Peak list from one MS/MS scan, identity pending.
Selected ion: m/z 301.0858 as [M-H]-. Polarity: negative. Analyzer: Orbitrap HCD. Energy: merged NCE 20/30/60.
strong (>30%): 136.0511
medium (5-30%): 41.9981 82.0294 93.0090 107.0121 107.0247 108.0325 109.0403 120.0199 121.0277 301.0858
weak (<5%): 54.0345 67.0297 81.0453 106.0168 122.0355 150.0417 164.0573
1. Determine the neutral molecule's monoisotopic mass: 302.0928
2. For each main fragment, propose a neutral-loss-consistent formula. 41.9981 CNO-
3. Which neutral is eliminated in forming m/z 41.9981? C12H10FN5O
4. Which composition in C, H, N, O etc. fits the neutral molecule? C13H11FN6O2
5. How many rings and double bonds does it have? 11
6. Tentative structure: Cn1ncc2c(=O)n(CC(=O)Nc3cccc(F)c3)nnc21
